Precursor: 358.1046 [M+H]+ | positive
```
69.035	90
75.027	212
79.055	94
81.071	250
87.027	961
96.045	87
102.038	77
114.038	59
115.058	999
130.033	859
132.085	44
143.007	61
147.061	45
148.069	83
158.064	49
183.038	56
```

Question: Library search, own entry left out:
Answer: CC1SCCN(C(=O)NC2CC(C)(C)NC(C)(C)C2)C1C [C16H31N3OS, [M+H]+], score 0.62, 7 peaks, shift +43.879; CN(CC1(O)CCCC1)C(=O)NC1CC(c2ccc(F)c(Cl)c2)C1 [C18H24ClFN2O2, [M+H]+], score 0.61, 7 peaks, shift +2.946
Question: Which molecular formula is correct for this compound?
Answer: C17H21ClFNO2S
Question: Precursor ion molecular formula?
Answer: C17H22ClFNO2S+
Question: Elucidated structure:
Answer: CCSC1(CNC(=O)C2CCOC2c2ccc(Cl)c(F)c2)CC1
Question: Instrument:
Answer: Bruker timsTOF Pro 2
Question: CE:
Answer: 40 eV
Question: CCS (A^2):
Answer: 186.3
